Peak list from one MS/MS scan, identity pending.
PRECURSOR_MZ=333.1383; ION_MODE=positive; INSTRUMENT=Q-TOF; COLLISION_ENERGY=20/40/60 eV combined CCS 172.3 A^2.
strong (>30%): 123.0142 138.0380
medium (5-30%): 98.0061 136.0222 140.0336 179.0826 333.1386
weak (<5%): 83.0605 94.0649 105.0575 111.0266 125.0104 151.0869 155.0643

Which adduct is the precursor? [M+H]+. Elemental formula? C16H20N4O2S. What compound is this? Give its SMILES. O=C(CCCc1nc(C2CC2)no1)NC(c1nccs1)C1CC1.
